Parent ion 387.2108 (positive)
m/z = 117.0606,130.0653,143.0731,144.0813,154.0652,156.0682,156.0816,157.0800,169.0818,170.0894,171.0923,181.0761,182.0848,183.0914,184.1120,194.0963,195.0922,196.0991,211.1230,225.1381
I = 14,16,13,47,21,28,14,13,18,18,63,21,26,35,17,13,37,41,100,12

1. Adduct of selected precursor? [M+H]+
2. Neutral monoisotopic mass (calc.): 386.2031
3. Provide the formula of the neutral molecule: C20H24F2N6
4. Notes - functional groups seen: tertiary amine; benzene ring; pyrazole
5. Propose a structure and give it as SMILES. CC1(C)Cc2c(cnn2-c2ccccc2)CN(Cc2ncnn2CC(F)F)C1
6. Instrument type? Bruker timsTOF Pro 2
7. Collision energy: 60 eV
8. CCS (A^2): 192.8
